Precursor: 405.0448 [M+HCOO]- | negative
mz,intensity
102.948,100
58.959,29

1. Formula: C17H17BrN2O2
2. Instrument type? Orbitrap ID-X
3. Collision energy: NCE 60
